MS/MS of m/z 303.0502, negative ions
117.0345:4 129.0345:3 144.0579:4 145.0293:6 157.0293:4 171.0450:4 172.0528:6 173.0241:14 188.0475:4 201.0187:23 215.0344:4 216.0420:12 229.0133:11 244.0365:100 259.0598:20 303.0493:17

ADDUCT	[M-H]-
FORMULA	C15H12O7
FRAGMENTS	259.0598 C14H11O5-, 244.0365 C13H8O5-, 216.0420 C12H8O4-, 201.0187 C11H5O4-, 173.0241 C10H5O3-
CLASS	Benzopyrans / 1-benzopyrans
SMILES	O=c1c2c(oc3cc(OC)c(O)c(C(=O)O)c13)C=C(C)OC2
INSTRUMENT	Orbitrap ID-X, MSn scans merged into one pseudo-MS2
COLLISION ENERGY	merged NCE 20/30/40/60
